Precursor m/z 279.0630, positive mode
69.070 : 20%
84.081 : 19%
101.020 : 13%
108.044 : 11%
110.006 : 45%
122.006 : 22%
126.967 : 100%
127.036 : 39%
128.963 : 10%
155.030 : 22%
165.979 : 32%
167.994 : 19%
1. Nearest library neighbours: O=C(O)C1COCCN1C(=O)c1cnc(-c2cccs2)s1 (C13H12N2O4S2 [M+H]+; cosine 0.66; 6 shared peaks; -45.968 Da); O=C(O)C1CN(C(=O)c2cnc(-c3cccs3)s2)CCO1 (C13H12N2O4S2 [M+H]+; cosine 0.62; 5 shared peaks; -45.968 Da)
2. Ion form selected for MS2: [M+H]+
3. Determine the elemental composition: C13H14N2OS2
4. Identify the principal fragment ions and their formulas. 167.994 C7H6NS2+; 165.979 C7H4NS2+; 84.081 C5H10N+; 69.070 C5H9+
5. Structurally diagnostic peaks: 84.081 = tetrahydropyridinium (piperidine type)
6. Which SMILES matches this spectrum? O=C(c1cnc(-c2cccs2)s1)N1CCCCC1
7. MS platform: Bruker timsTOF Pro 2
8. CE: 60 eV
9. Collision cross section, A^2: 163.9
